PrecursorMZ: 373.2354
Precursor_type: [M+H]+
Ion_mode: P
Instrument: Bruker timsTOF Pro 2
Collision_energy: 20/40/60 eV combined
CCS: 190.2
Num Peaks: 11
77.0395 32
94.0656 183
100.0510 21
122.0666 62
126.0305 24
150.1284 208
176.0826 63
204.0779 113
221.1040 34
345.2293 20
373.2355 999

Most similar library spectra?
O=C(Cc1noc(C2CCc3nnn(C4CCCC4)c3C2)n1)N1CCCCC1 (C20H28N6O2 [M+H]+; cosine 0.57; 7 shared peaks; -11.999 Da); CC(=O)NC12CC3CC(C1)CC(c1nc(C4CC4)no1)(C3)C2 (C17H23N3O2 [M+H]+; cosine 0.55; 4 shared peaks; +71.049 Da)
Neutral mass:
372.2274
Formula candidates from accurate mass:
C11H30ClFN10O (+1.2 ppm), C19H28N6O2 (+2.0 ppm), C13H33ClN6O4 (+7.9 ppm); 42 CHNOPSFCl formulas within 10 ppm
Elemental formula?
C19H28N6O2
Can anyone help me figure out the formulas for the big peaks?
204.0779 C10H10N3O2+, 176.0826 C9H10N3O+, 94.0656 C6H8N+
In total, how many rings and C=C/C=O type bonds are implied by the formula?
9
Structural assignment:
CC(C)Cn1nnc2c1CC(c1nc(CC(=O)NC3CCCC3)no1)CC2
